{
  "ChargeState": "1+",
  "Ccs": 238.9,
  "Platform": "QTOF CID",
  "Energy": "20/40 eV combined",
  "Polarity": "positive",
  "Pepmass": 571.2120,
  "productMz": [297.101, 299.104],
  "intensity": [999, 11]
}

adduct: [2M+Na]+
formula: C15H15FN2O2
precursor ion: C30H30F2N4NaO4+
fragments: 297.101 C15H15FN2NaO2+
